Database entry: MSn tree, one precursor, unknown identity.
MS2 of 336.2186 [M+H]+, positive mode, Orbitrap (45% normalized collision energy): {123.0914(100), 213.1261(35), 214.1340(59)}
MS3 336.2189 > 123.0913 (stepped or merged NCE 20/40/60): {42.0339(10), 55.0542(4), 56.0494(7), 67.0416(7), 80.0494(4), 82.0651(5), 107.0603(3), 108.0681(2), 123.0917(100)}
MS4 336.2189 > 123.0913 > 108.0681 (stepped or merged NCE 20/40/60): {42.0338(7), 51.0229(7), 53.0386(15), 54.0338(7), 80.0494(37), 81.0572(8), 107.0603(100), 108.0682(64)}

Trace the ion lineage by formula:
C20H26N5+ -(C13H15N3)-> C7H11N2+ -(CH3)-> C6H8N2+
1. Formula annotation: C20H25N5
2. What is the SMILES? Cc1cc(C(C)Nc2ccc(-c3cn4c(n3)CCCC4)cc2)nn1C
